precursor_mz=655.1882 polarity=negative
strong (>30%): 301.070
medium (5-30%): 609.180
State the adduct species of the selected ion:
[M+HCOO]-
What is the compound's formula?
C28H34O15
Annotate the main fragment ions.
609.180 C28H33O15-, 301.070 C16H13O6-
Which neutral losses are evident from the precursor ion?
CH2O2 (formic acid from the adduct) to 609.180
How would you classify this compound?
Phenylpropanoids and polyketides > Flavonoids > Flavonoid glycosides
Assigned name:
hesperidin
Predicted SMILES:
O(C)c1ccc(C2CC(=O)c3c(O)cc(OC4OC(COC5OC(C)C(O)C(O)C5O)C(O)C(O)C4O)cc3O2)cc1O
Where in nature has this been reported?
Citrus reticulata, Citrus deliciosa and others
MS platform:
Orbitrap ID-X
CE:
NCE 20%
